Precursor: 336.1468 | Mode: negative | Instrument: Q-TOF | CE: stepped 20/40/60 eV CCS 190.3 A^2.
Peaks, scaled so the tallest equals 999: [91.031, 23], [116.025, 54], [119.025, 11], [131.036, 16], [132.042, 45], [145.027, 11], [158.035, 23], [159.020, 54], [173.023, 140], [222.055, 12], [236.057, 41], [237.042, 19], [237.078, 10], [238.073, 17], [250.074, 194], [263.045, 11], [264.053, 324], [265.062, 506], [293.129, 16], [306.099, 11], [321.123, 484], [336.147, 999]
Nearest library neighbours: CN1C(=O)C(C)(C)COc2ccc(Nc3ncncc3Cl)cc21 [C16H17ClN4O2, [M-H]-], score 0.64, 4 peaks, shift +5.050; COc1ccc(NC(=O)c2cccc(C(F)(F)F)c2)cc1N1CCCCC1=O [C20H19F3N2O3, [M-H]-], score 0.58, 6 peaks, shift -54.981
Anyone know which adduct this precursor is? [M-H]-
How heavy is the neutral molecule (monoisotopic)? 337.1539
Q: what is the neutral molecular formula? C18H19N5O2
Assigned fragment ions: 321.123 C17H15N5O2-; 265.062 C13H7N5O2-; 264.053 C13H6N5O2-
Which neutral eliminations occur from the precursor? CH3 (a methyl radical) to 321.123
Enter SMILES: c1(Nc2ncnc3[nH]ccc23)ccc2c(c1)N(C)C(=O)C(C)(C)CO2
